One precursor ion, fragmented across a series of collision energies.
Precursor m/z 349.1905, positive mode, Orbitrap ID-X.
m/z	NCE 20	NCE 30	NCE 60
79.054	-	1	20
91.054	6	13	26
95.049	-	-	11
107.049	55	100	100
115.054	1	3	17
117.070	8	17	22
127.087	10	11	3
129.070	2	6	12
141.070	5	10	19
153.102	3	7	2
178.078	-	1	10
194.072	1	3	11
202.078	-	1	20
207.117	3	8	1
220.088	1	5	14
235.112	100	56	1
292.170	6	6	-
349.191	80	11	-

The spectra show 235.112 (C17H15O+) as the strongest signal at low energy, with 107.049 (C7H7O+) taking its place at high energy.
Adduct: [M+H]+
Formula: C22H24N2O2
Smiles: CN(CCC=C1c2ccccc2COc2ccccc21)C1CCNC1=O
